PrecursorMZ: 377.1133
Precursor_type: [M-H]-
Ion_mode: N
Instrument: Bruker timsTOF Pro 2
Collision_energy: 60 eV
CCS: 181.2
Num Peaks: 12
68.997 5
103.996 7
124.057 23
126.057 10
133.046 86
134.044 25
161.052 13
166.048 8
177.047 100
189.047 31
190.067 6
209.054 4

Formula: C16H18F4N2O4
Smiles: Cc1c(F)cc(C(=O)NCC(F)(F)F)cc1NC(=O)CC(C)(C)C(=O)O
